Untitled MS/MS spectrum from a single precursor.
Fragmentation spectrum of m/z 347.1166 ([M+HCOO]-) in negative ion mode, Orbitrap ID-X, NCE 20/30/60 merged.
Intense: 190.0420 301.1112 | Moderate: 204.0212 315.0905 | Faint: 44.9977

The [M+HCOO]- assignment implies a neutral mass of 347.1166 - 44.9982 = 302.1184 Da.
Of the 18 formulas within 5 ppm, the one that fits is C17H19ClN2O (-0.6 ppm, RDBE 9).
Working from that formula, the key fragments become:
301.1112 C17H18ClN2O-, loss of formic acid from the adduct (CH2O2)
204.0212 C11H7ClNO-, loss of C7H13NO2
190.0420 C11H9ClN-, loss of C7H11NO3
Putative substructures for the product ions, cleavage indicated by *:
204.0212 *C(=O)c1cc(-c2ccc(Cl)cc2)[nH]c1*
190.0420 *c1cc(-c2ccc(Cl)cc2)[nH]c1C
Answer: C17H19ClN2O, c1(Cl)ccc(-c2cc(C(=O)NC3CCCC3)c(C)[nH]2)cc1
